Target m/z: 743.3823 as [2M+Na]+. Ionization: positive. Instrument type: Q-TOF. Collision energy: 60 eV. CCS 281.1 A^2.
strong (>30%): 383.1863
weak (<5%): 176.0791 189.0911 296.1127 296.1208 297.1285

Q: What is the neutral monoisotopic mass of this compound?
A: 360.1962
Q: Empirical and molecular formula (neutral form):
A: C19H25FN4O2
Q: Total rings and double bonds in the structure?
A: 9
Q: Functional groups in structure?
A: amide, tertiary amine, benzene ring, morpholine, pyrazole, aryl fluoride
Q: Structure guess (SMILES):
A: CCc1cc(C(=O)NCC(c2cccc(F)c2)N2CCOCC2)nn1C
Q: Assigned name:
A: 5-ethyl-N-[2-(3-fluorophenyl)-2-(morpholin-4-yl)ethyl]-1-methyl-1H-pyrazole-3-carboxamide
